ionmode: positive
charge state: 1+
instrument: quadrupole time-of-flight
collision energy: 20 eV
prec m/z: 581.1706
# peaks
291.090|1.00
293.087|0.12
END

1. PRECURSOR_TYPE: [2M+H]+
2. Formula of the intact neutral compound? C15H15ClN2O2
